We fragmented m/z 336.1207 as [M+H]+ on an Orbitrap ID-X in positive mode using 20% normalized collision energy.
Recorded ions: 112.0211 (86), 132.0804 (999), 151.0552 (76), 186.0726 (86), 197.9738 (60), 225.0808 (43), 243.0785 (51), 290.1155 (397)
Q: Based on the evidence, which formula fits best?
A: C18H16F3NO2
Q: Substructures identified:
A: amide; alcohol; benzene ring; trifluoromethyl
Q: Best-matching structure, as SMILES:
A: O=C(C(O)c1cccc(C(F)(F)F)c1)N1CCc2ccccc2C1
